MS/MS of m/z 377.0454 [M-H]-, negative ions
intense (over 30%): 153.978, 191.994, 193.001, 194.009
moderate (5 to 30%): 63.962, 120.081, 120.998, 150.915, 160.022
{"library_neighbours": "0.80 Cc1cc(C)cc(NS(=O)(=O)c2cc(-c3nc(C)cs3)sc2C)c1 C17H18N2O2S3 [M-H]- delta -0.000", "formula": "C17H18N2O2S3", "precursor_ion": "C17H17N2O2S3-", "fragments": "194.009 C9H8NS2-; 193.001 C9H7NS2-; 191.994 C9H6NS2-", "smiles": "Cc1sc(-c2nc(C)cs2)cc1S(=O)(=O)Nc1ccccc1CC", "name": "N-(2-ethylphenyl)-2-methyl-5-(4-methyl-1,3-thiazol-2-yl)thiophene-3-sulfonamide", "instrument": "Orbitrap ID-X", "collision_energy": "60% (normalized)"}
